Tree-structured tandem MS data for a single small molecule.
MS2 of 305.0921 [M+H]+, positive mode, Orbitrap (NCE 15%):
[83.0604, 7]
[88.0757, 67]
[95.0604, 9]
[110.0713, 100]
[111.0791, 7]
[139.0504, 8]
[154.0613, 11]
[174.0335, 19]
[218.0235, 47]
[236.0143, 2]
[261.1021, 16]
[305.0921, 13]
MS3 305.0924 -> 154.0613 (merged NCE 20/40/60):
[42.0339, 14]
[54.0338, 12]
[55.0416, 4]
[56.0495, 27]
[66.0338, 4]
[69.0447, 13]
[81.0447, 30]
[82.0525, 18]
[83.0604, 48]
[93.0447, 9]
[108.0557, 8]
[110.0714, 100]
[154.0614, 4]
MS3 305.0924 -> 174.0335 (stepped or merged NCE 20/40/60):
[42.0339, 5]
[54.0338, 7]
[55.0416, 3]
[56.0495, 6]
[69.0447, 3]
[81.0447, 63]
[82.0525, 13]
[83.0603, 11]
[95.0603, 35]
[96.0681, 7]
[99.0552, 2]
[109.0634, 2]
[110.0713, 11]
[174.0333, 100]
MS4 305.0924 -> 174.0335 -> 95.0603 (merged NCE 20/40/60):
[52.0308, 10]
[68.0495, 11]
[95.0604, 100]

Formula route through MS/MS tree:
C10H17N4O5S+ -(C4H9NO3S)-> C6H8N3O2+
C10H17N4O5S+ -(C5H9NO3)-> C5H8N3O2S+ -(HNO2S)-> C5H7N2+
Question: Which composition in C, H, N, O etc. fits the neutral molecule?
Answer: C10H16N4O5S
Question: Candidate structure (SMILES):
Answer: Cn1nccc1C(NS(=O)(=O)N1CCOCC1)C(=O)O
